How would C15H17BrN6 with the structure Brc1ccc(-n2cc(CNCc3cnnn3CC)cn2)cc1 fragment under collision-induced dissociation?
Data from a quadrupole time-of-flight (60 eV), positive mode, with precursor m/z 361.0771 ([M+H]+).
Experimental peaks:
mz  intensity
155.060  100
129.058  52
154.949  27
70.040  12
181.960  9
102.047  9
234.986  8
205.960  8
128.050  7
182.955  5
207.977  3
98.072  3
104.049  2
CCS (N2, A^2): 185.4
